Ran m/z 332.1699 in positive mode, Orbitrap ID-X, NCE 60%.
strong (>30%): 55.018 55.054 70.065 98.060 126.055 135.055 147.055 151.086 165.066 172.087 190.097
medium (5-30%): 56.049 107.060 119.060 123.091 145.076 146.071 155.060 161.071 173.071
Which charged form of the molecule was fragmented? [M+H]+
Exact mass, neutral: 331.1644
Any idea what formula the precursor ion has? C16H22N5O3+
Fragment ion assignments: 165.066 C8H9N2O2+; 147.055 C8H7N2O+; 98.060 C5H8NO+
What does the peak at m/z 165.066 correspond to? C8H9N2O2+
The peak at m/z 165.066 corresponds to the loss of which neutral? C8H13N3O
Which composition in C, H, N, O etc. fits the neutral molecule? C16H21N5O3
Double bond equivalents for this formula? 9
Which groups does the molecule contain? amide; lactam; aniline nitrogen; pyridine; piperazine
Enter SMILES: C1CN(C(=O)C2CCNC(=O)C2)CCN1c1ncccc1C(N)=O
